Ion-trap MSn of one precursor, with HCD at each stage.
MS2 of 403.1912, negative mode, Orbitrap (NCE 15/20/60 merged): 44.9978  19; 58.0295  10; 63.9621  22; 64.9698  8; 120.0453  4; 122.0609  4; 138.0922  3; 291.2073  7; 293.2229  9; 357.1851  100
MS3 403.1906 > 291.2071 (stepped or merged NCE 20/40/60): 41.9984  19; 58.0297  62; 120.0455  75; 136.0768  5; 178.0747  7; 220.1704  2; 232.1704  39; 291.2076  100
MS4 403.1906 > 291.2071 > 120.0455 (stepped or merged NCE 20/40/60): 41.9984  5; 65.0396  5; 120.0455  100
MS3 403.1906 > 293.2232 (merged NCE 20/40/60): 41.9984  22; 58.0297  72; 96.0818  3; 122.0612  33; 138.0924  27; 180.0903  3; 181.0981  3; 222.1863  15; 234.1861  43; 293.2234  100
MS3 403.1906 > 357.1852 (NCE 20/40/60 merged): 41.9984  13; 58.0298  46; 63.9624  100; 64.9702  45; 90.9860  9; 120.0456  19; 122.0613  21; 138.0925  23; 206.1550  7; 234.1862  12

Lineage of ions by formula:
C18H31N2O6S- -(CH4O4S)-> C17H27N2O2- -(C10H21NO)-> C7H6NO-
C18H31N2O6S- -(CH2O4S)-> C17H29N2O2-
C18H31N2O6S- -(CH2O2)-> C17H29N2O4S-
- How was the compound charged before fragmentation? [M+HCOO]-
- Chemical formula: C17H30N2O4S
- Tentative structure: CC(=O)N1CC2(C1)C(C(=O)NC(C)(C)CC(C)(C)C)CCS2(=O)=O
